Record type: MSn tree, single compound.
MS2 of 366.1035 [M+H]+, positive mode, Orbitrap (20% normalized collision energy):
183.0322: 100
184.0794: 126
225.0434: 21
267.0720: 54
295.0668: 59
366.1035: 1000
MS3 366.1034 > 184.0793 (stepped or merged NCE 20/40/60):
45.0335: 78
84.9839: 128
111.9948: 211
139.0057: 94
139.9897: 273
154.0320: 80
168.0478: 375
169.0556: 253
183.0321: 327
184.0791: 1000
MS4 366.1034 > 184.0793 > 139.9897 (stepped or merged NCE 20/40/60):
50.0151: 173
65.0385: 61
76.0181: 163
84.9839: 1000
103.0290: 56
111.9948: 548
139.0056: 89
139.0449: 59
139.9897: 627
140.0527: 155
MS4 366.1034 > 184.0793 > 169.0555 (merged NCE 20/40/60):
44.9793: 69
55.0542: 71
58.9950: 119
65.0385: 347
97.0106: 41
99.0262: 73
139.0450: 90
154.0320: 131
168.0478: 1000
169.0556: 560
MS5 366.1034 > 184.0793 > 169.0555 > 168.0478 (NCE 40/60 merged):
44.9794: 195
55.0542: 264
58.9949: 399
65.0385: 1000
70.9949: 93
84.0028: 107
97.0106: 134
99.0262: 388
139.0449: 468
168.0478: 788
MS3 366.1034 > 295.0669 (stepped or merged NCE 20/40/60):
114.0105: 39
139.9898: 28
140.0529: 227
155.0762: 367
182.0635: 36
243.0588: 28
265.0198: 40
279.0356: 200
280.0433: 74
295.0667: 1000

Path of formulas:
C17H21ClN3O2S+ -(C8H7ClN2O)-> C9H14NOS+ -(CH3)-> C8H11NOS+ -(H)-> C8H10NOS+
1. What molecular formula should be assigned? C17H20ClN3O2S
2. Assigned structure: CC(C)(C)c1csc(C2CN(C(=O)c3ccncc3Cl)CCO2)n1
